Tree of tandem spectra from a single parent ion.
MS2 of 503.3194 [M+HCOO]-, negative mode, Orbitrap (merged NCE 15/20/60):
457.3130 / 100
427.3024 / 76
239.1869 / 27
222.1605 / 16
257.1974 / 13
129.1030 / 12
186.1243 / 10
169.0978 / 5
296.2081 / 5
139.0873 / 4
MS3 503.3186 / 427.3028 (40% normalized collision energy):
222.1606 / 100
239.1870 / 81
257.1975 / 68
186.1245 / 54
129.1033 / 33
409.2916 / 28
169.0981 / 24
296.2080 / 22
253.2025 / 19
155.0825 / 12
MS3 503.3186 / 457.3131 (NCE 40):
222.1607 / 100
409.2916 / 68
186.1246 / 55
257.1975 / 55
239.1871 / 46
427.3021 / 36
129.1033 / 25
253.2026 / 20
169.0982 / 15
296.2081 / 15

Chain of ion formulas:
C22H43N6O7-, minus C2H4O3 gives C20H39N6O4-
C22H43N6O7-, minus CH2O2 gives C21H41N6O5-
Question: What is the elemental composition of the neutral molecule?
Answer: C21H42N6O5
Question: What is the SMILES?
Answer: CC(C)CC(N)C(=O)NC(CO)C(=O)NC(CCCCN)C(=O)NC(CC(C)C)C(N)=O
Question: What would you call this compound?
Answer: LSKL, Inhibitor of Thrombospondin (TSP-1)
